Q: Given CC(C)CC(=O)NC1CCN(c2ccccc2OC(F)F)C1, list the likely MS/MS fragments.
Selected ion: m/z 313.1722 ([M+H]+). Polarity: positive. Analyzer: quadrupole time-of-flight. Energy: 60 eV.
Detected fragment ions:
115.055 : 59 / 120.045 : 65 / 132.045 : 75 / 133.053 : 81 / 144.081 : 72 <C10H10N+> / 160.076 : 64 / 170.060 : 70 <C11H8NO+> / 172.076 : 100 <C11H10NO+>
